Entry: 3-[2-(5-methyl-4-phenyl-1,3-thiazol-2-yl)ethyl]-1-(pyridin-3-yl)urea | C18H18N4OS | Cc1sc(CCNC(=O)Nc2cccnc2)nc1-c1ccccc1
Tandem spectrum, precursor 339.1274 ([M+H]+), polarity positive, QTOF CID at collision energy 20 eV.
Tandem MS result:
minor (≤ 5 %) at m/z 202.0684, 245.0745.
moderate (5–30 %) at m/z 190.0688, 221.0939.
major (> 30 %) at m/z 121.0401, 219.0956.
Ion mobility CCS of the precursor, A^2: 181.8
